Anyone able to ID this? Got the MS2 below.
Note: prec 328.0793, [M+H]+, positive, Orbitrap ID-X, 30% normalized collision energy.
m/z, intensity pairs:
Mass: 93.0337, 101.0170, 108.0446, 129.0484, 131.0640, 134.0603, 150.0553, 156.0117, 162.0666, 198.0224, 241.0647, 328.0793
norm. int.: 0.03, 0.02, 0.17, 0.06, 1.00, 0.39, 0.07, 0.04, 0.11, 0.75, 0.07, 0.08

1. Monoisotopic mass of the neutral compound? 327.0711
2. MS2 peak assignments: 241.0647 C10H13N2O3S+; 198.0224 C8H8NO3S+; 156.0117 C6H6NO2S+; 134.0603 C8H8NO+; 131.0640 C5H11N2S+; 129.0484 C5H9N2S+
3. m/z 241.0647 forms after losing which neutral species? C3H5NS
4. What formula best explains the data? C13H17N3O3S2
5. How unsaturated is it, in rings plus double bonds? 7
6. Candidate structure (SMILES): N(C(C)=O)c1ccc(S(=O)(=O)N2CCN=C2SCC)cc1
